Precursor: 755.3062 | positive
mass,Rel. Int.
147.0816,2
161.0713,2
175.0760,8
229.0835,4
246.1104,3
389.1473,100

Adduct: [2M+Na]+
Formula: C21H22N2O4
Fragments: 389.1473 C21H22N2NaO4+; 229.0835 C12H14NaO3+; 175.0760 C11H11O2+
Rdbe: 12
Smiles: COC(=O)CC(C)(NC(=O)c1cc2ccccc2[nH]1)c1cccc(OC)c1
Instrument: Bruker timsTOF Pro 2
Collision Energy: 60 eV
Ccs: 264.9
